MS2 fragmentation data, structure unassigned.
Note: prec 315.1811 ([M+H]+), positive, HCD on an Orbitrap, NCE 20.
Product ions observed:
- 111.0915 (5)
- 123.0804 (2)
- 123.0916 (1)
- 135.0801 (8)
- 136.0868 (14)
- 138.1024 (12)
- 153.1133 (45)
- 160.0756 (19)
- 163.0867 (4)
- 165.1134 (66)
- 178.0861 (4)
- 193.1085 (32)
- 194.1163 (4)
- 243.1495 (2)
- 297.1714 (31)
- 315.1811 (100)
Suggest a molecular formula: C17H22N4O2
What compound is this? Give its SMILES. CCn1ncc(C=NNC(=O)COc2cc(C)cc(C)c2)c1C
